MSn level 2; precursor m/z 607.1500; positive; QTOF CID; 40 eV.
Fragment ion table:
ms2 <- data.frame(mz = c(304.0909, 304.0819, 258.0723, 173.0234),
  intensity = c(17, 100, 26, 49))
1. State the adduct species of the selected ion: [2M+H]+
2. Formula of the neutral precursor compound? C13H12F3NO4
3. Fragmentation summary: 173.0234 C10H5O3+
4. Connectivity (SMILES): O=C(O)C1CN(C(=O)c2cccc(C(F)(F)F)c2)CCO1
